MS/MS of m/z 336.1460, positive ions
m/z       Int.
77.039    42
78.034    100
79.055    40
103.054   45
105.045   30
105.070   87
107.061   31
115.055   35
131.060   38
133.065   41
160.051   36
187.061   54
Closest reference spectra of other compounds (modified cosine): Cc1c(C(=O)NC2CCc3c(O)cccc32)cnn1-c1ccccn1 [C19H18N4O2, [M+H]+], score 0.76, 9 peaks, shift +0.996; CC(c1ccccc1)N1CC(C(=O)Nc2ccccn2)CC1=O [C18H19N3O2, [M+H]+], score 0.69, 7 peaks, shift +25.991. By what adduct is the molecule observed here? [M+H]+. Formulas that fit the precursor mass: C10H19ClFN9O (+0.6 ppm), C18H17N5O2 (+1.5 ppm), C10H24ClF2N5OS (+8.7 ppm); 48 CHNOPSFCl formulas within 10 ppm. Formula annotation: C18H17N5O2. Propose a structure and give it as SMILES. O=C(Nc1cnn(-c2ccccn2)c1)NC1c2ccccc2CC1O. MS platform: Bruker timsTOF Pro 2. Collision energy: 60 eV. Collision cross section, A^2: 259.7.
